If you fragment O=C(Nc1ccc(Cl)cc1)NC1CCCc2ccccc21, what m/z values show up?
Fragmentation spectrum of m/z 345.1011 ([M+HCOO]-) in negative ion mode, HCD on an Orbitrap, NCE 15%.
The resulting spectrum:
{299.096, 999}(C17H16ClN2O-)  {126.011, 249}(C6H5ClN-)
{44.998, 106}
